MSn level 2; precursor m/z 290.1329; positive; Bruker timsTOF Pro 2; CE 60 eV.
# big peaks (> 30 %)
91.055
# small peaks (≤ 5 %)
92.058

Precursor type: [M+H]+. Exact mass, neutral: 289.1249. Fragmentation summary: 91.055 C7H7+. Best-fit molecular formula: C15H19N3OS. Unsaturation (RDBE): 8. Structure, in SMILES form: CCC(Cc1ccccc1)N(CC)C(=O)c1cnns1.
